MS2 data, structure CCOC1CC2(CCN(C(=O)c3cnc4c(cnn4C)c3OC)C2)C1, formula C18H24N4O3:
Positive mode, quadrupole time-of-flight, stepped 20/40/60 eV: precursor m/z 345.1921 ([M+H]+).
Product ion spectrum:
mz,intensity,formula
190.062,100,C9H8N3O2+
345.194,72,C18H25N4O3+
175.038,11,
132.056,10,C7H6N3+
192.077,6,C9H10N3O2+
147.043,4,C9H7O2+
299.151,4,C16H19N4O2+
77.039,3,C6H5+
91.055,3,C7H7+
93.071,3,C7H9+
160.052,2,C8H6N3O+
162.067,2,C8H8N3O+
174.030,2,C8H4N3O2+
CCS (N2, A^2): 187.3
